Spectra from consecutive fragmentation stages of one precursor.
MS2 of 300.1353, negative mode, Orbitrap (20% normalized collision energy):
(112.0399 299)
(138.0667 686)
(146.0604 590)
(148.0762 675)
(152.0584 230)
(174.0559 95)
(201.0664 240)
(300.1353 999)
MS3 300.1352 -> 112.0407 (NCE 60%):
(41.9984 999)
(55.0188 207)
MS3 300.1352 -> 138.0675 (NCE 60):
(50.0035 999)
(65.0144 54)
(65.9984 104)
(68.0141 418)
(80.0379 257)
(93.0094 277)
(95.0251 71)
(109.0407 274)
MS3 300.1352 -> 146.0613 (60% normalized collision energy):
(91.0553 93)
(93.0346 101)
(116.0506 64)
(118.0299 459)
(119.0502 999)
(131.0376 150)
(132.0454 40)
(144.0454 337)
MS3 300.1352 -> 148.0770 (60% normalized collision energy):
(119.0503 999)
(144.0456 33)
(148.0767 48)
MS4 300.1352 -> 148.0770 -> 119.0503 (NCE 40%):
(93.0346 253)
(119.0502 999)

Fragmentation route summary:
C16H18N3O3- -(C10H10O2)-> C6H8N3O-
C16H18N3O3- -(C7H10N2O2)-> C9H8NO-
C16H18N3O3- -(C7H8N2O2)-> C9H10NO- -(CH3N)-> C8H7O-
Q: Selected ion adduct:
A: [M-H]-
Q: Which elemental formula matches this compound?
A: C16H19N3O3
Q: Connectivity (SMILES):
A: CCc1onc(C)c1NC(=O)N1CCc2ccc(O)cc2C1
